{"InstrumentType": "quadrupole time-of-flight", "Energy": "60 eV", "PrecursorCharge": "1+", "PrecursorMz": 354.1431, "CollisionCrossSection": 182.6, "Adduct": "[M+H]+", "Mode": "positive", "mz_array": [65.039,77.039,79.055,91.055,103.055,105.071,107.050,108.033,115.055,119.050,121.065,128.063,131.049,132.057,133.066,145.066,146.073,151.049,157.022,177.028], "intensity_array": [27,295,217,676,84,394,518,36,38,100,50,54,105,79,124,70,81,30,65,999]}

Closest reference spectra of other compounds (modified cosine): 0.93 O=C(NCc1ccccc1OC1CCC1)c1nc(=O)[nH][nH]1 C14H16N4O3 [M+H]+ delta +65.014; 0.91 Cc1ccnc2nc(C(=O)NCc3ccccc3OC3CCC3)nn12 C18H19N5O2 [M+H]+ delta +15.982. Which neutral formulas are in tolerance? C19H22ClF2NO (+0.1 ppm), C17H18F3N3O2 (+2.0 ppm), C15H23F3NO3P (-2.7 ppm), C23H16FN3 (+8.5 ppm), C15H17F6N3 (+8.9 ppm); 67 CHNOPSFCl formulas within 10 ppm. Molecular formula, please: C17H18F3N3O2. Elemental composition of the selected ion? C17H19F3N3O2+. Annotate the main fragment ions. 177.028 C6H4F3N2O+, 131.049 C9H7O+, 121.065 C8H9O+, 79.055 C6H7+, 77.039 C6H5+. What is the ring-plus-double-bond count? 9. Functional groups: amide, benzene ring, pyrazole, trifluoromethyl. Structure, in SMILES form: O=C(NCc1ccccc1OC1CCC1)c1cnn(CC(F)(F)F)c1.
